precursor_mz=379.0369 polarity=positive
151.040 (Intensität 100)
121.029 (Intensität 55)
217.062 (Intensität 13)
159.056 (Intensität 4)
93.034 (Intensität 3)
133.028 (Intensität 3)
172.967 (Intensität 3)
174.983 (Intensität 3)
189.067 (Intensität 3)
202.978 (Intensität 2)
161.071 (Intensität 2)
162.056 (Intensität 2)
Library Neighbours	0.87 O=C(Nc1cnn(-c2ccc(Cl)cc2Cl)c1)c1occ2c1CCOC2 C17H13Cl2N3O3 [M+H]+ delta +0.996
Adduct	[M+H]+
Formula	C16H12Cl2N4O3
Fragments	217.062 C11H9N2O3+; 151.040 C8H7O3+; 133.028 C8H5O2+; 121.029 C7H5O2+; 93.034 C6H5O+
Smiles	O=C(Nc1cnn(-c2ncc(Cl)cc2Cl)c1)c1occ2c1CCOC2
Name	N-[1-(3,5-dichloropyridin-2-yl)-1H-pyrazol-4-yl]-4H,6H,7H-furo[3,4-c]pyran-1-carboxamide
Instrument	Bruker timsTOF Pro 2
Collision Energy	40 eV
Ccs	189.7
